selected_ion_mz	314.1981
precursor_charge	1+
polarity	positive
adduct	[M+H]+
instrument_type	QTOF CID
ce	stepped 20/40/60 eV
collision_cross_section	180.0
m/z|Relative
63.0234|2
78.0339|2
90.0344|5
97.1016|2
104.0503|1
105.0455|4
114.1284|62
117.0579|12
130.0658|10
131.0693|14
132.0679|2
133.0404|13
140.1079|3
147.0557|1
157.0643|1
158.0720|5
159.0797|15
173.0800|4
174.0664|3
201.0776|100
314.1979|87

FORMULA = C17H23N5O
SMILES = CCC1CCCN(C(=O)NCc2ccnc(-n3cccn3)c2)C1
